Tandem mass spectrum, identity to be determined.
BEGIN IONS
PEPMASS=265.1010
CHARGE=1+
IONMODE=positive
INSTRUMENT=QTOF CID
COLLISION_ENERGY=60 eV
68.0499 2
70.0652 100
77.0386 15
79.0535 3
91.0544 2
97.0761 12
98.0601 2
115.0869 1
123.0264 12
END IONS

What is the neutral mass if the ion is [M+H]+? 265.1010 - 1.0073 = 264.0937 Da.
formula_candidates=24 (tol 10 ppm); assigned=C13H16N2O2S; error=+1.8 ppm; rdbe=7
The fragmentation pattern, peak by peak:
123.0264 C7H7S+, loss of C6H10N2O2
97.0761 C5H9N2+, loss of C8H8O2S
79.0535 C6H7+, loss of C7H10N2O2S
77.0386 C6H5+, loss of C7H12N2O2S; phenyl
70.0652 C4H8N+, loss of C9H9NO2S
With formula C13H16N2O2S, the structure that explains the spectrum is O=C(CSc1ccccc1)NC1CCCNC1=O.
